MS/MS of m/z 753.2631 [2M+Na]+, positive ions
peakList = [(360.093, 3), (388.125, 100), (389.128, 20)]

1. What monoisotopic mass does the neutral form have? 365.1351
2. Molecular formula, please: C18H18F3N3O2
3. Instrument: Bruker timsTOF Pro 2
4. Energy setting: 60 eV
5. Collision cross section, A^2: 262.9
